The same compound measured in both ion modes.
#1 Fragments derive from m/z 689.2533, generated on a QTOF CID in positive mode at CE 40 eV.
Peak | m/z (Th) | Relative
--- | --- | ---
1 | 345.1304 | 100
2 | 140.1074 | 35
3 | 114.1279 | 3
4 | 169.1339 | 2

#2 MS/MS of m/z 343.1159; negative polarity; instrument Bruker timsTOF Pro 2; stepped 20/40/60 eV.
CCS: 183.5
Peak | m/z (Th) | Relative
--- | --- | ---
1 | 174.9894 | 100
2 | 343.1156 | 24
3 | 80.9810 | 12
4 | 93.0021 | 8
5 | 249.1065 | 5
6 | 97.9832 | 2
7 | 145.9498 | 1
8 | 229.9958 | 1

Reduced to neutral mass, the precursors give 344.1230 from 689.2533 as [2M+H]+; 344.1232 from 343.1159 as [M-H]-.
Formula: C15H24N2O3S2
Fragments: from the [M-H]- precursor, 249.1065 C13H17N2OS-, 174.9894 C6H7O2S2-, 93.0021 C2H5O2S-, 80.9810 C4HS-
Smiles: CCS(=O)(=O)c1ccc(CNC(=O)N2CCCCCC2C)s1
